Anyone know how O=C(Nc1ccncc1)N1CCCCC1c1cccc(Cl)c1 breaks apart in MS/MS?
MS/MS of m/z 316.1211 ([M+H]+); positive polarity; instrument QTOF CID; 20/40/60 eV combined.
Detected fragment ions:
ions = {
    95.0605: 9,
    115.0547: 7,
    116.0623: 7,
    121.0403: 100,
    125.0158: 28,
    129.0703: 5,
    142.0783: 5,
    151.0315: 7,
    194.0740: 5,
    196.0898: 49,
    222.0685: 9,
    316.1218: 17
}
